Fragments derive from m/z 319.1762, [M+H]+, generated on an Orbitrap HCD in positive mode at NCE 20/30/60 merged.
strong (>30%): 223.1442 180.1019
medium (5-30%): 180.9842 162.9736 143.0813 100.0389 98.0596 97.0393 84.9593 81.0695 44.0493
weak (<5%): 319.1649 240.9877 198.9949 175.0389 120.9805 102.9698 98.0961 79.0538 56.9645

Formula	C16H22N4O3
Smiles	CN1CC(C(=O)NC2CCC(Oc3ncccn3)CC2)CC1=O
